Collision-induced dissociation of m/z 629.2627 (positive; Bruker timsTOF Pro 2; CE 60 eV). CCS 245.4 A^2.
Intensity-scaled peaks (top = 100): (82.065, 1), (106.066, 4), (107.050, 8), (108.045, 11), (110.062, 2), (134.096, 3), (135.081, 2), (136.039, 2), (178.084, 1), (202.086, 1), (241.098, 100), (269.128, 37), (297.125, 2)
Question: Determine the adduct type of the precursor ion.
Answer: [2M+H]+
Question: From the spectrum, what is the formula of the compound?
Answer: C17H18N2O4
Question: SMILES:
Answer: CC(Cc1ccc(NC(=O)c2cc(C3CC3)no2)cc1)C(=O)O
